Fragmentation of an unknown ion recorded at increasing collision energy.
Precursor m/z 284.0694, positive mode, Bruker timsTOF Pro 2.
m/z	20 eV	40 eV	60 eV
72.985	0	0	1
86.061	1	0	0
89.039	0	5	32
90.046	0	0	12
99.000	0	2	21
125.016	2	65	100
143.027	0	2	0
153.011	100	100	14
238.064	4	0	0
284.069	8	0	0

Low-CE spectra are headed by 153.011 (C8H6ClO+); high-CE spectra are headed by 125.016 (C7H6Cl+).
The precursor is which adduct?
[M+H]+
Product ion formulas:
153.011 C8H6ClO+, 125.016 C7H6Cl+, 90.046 C7H6+, 89.039 C7H5+
Which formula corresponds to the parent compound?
C13H14ClNO4
Translate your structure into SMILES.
Cc1cc(C(=O)N2CCOC(C(=O)O)C2)ccc1Cl
